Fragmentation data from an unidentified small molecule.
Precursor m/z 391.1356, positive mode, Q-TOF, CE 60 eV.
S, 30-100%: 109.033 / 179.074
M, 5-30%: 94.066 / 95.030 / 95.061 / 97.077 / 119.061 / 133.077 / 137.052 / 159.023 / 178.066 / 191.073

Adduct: [M+H]+
Formula: C17H19FN6O2S
Smiles: CCc1nc(S(=O)(=O)Nc2ncn(-c3ccc(F)cc3)n2)cn1CC1CC1
